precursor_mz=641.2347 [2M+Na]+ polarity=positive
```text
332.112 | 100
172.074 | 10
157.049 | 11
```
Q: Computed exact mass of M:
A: 309.1226
Q: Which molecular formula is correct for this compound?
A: C16H15N5O2
Q: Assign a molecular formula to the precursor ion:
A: C32H30N10NaO4+
Q: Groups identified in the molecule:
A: alcohol, urea, benzene ring, pyridine
Q: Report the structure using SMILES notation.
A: N(C(=O)Nc1nc2ccccn2n1)C1c2ccccc2CC1O
Q: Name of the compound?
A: 3-[(1S,2R)-2-hydroxy-2,3-dihydro-1H-inden-1-yl]-1-{[1,2,4]triazolo[1,5-a]pyridin-2-yl}urea
Q: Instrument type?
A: Bruker timsTOF Pro 2
Q: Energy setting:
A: 20/40/60 eV combined
Q: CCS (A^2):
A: 258.4
